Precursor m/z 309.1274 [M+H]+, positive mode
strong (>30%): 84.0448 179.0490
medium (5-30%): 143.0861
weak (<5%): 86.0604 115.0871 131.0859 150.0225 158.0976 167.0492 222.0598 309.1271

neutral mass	308.1195
candidate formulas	C12H21FN2O4S (-1.6 ppm), C15H20N2O3S (+2.1 ppm), C10H15F3N6O2 (-2.4 ppm), C11H19F2N4O2P (-4.0 ppm), C16H21O4P (+7.7 ppm); 41 CHNOPSFCl formulas within 10 ppm
formula	C15H20N2O3S
fragments	150.0225 C4H8NO3S+; 143.0861 C11H11+; 131.0859 C10H11+; 84.0448 C4H6NO+
smiles	O=S(=O)(N1CC=C(c2ccccc2)CC1)N1CCOCC1
instrument	Bruker timsTOF Pro 2
collision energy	20 eV
ccs	169.8
